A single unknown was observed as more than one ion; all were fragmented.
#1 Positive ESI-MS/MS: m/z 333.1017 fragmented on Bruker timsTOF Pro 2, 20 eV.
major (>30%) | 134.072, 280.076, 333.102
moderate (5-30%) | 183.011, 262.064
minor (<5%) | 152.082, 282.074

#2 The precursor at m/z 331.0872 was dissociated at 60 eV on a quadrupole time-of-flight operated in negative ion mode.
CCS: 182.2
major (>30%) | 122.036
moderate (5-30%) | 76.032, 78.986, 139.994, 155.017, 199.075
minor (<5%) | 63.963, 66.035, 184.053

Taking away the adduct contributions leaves 332.0944 from 333.1017 as [M+H]+, 332.0945 from 331.0872 as [M-H]-.
{"formula": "C15H16N4O3S", "fragments": "from the [M+H]+ precursor, 280.076 C12H14N3O3S+, 262.064 C12H12N3O2S+, 183.011 C8H7O3S+, 134.072 C7H8N3+", "smiles": "Cc1cc(NC(=O)c2ccc(S(C)(=O)=O)cc2)n(CCC#N)n1"}
